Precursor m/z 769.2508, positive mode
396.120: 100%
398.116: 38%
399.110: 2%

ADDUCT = [2M+Na]+
FORMULA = C18H20ClN5O2
INSTRUMENT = Bruker timsTOF Pro 2
COLLISION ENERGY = 20/40/60 eV combined
CCS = 269.8
